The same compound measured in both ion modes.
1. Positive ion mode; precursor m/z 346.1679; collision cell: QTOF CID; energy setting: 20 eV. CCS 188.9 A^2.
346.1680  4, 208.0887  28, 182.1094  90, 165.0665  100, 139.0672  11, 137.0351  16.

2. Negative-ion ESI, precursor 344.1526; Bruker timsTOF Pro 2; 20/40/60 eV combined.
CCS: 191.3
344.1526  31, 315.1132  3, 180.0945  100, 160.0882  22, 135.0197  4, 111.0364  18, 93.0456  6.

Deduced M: 345.1606 from 346.1679 as [M+H]+; 345.1599 from 344.1526 as [M-H]-.
{"formula": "C17H20FN5O2", "fragments": "from the [M-H]- precursor, 180.0945 C9H11FN3-, 160.0882 C9H10N3-, 135.0197 C6H3N2O2-, 111.0364 C5H4FN2-, 93.0456 C5H5N2-", "smiles": "CCOc1ccc(NC(=O)N2CCN(c3ncccc3F)CC2)cn1"}
